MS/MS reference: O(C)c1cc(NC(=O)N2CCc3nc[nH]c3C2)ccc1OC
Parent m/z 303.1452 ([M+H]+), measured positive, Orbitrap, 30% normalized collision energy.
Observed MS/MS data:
m/z	relative abundance	assignment
95.0599	51.2	C5H7N2+
107.0599	28.6	C6H7N2+
124.0865	58.1	C6H10N3+
150.0657	100.0	C7H8N3O+
166.0854	12.4
